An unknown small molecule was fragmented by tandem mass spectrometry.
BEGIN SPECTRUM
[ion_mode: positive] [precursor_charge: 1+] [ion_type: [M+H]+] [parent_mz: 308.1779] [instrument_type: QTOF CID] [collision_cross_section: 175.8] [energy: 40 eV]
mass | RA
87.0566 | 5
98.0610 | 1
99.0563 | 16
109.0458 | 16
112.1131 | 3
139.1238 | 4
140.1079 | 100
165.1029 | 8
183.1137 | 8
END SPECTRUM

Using [M+H]+, the arithmetic 308.1779 - 1.0073 gives 307.1706 Da for M.
Accurate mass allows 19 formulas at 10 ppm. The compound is C16H22FN3O2 (+3.3 ppm, 7 rings plus double bonds).
Product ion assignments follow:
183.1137 C9H15N2O2+, loss of C7H8FN
140.1079 C8H14NO+, loss of C8H9FN2O
139.1238 C8H15N2+, loss of C8H8FNO2
109.0458 C7H6F+, loss of C9H17N3O2; fluorobenzyl
99.0563 C4H7N2O+, loss of C12H16FNO
87.0566 C3H7N2O+, loss of C13H16FNO
Possible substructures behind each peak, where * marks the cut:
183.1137 *C(=O)NCCN1CCCCCC1=O
140.1079 *CCN1CCCCCC1=O
109.0458 *Cc1ccc(F)cc1
99.0563 *CCNC(=O)NC*
We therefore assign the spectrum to O=C(NCCN1CCCCCC1=O)NCc1ccc(F)cc1, a compound of formula C16H22FN3O2.
